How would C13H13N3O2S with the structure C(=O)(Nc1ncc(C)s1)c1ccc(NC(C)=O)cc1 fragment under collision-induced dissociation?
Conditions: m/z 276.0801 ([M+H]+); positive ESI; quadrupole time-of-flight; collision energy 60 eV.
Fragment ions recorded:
65.039: 19 | 92.050: 100 | 93.035: 4 | 120.045: 75
121.029: 3
